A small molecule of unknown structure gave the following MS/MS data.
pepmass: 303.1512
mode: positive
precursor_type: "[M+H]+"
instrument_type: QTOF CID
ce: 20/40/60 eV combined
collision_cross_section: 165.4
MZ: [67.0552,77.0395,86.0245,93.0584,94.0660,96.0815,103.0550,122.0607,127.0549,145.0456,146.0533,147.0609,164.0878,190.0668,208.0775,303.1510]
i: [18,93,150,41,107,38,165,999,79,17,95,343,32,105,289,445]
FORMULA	C17H19FN2O2
SMILES	Cc1ccn(C)c1C(=O)N1CC(O)CC1c1cccc(F)c1
